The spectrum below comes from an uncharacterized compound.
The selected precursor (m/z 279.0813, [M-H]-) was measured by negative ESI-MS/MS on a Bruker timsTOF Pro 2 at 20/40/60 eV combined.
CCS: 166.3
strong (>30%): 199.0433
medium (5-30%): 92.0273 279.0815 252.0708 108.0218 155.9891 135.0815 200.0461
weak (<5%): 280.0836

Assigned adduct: [M-H]-. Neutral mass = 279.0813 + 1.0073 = 280.0886 Da.
10 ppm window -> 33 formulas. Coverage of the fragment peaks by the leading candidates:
C13H16N2O3S +1.5 ppm, 94%
C10H17FN2O4S -2.6 ppm, 94%
C11H21O4PS -4.4 ppm, 88%
C12H21ClO3S -5.1 ppm, 88%
Tied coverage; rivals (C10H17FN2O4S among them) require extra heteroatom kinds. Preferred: C13H16N2O3S, +1.5 ppm, RDBE 7.
Fragment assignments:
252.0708 C12H14NO3S-, loss of hydrogen cyanide (CHN)
199.0433 C9H11O3S-, loss of C4H4N2
135.0815 C9H11O-, loss of C4H4N2O2S
92.0273 C6H4O-, loss of C7H11N2O2S
Record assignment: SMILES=CC(C)Oc1ccc(S(=O)(=O)NC2(C#N)CC2)cc1; formula=C13H16N2O3S
